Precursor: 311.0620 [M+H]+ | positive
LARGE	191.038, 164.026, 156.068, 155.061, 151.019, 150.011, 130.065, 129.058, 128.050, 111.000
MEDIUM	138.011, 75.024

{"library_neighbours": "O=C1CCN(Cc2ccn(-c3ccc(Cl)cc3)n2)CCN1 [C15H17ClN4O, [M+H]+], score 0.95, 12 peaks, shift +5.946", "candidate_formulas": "C14H15ClN2O2S (+1.4 ppm), C7H15ClF3N4O2P (-8.4 ppm), C12H14ClF3N2S (+9.3 ppm); 81 CHNOPSFCl formulas within 10 ppm", "formula": "C14H15ClN2O2S", "fragments": "191.038 C10H8ClN2+, 156.068 C10H8N2+, 155.061 C10H7N2+, 128.050 C9H6N+, 111.000 C6H4Cl+", "groups": "sulfone, benzene ring, pyrazole, aryl chloride", "smiles": "O=S(=O)(Cc1ccn(-c2ccc(Cl)cc2)n1)CC1CC1", "instrument": "Bruker timsTOF Pro 2", "collision_energy": "60 eV", "ccs": "171.6"}
